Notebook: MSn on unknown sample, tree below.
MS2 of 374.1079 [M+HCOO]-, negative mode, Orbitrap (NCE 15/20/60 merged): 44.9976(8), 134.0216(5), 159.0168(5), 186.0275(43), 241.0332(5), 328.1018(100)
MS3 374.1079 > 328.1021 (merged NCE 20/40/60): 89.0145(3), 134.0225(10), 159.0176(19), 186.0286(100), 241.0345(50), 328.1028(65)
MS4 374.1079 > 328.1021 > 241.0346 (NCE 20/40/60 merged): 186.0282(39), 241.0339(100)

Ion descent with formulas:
C14H15F3N5O4- -(CH2O2)-> C13H13F3N5O2- -(C4H9NO)-> C9H4F3N4O-
Neutral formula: C13H14F3N5O2. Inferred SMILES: O=C(NCc1nnc2cc(C(F)(F)F)ccn12)N1CCOCC1.
